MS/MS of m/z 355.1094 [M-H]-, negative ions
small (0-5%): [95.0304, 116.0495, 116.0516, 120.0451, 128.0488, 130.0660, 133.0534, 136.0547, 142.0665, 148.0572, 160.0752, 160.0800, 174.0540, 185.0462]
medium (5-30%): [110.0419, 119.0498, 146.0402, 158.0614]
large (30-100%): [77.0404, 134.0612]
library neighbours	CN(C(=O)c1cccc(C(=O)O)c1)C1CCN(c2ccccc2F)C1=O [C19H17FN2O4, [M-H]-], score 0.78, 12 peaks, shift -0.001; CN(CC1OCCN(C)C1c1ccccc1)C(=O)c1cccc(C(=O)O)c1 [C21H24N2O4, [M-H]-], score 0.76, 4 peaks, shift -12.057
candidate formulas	C19H17FN2O4 (-1.6 ppm), C18H20F3O2P (+3.9 ppm), C15H21N2O6P (+8.3 ppm), C19H17F5O (-9.2 ppm), C15H23ClF2O5 (-9.9 ppm); 100 CHNOPSFCl formulas within 10 ppm
formula	C19H17FN2O4
fragments	146.0402 C9H5FN-; 134.0612 C8H8NO-; 119.0498 C8H7O-
smiles	CN(C(=O)c1ccc(C(=O)O)cc1)C1CCN(c2ccccc2F)C1=O
instrument	Bruker timsTOF Pro 2
collision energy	40 eV
ccs	190.6
